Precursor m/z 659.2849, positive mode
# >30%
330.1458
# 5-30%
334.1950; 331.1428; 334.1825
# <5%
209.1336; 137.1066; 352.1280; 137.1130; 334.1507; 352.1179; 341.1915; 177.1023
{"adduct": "[2M+H]+", "formula": "C17H19N3O4", "fragments": "330.1458 C17H20N3O4+; 137.1066 C8H13N2+", "groups": "ester, amide, methoxy, pyridine, piperidine", "name": "methyl 1-[1-(6-hydroxypyridine-3-carbonyl)piperidin-4-yl]-1H-pyrrole-2-carboxylate", "smiles": "COC(=O)c1cccn1C1CCN(C(=O)c2ccc(O)nc2)CC1", "instrument": "Bruker timsTOF Pro 2", "collision_energy": "20 eV"}
